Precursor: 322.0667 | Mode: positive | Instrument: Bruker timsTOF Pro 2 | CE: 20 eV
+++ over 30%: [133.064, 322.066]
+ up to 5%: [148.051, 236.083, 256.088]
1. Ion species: [M+H]+
2. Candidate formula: C14H12FN3O3S
3. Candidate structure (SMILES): COc1ccc(S(=O)(=O)Nc2cccc3[nH]cnc23)c(F)c1
